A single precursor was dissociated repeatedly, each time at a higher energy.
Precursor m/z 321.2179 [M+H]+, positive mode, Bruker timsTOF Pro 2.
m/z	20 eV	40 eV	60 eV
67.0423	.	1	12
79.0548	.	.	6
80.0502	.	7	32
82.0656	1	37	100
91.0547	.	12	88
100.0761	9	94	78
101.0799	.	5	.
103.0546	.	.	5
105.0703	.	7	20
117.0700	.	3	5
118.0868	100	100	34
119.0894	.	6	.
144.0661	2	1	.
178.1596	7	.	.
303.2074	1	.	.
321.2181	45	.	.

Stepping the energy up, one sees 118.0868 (C5H12NO2+) lose its lead to 82.0656 (C5H8N+).
{"fragments": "118.0868 C5H12NO2+; 105.0703 C8H9+; 100.0761 C5H10NO+; 91.0547 C7H7+; 82.0656 C5H8N+; 80.0502 C5H6N+; 67.0423 C4H5N+", "formula": "C18H28N2O3", "smiles": "CC(C)C(CNC(=O)N1CC(O)CC1CO)Cc1ccccc1"}
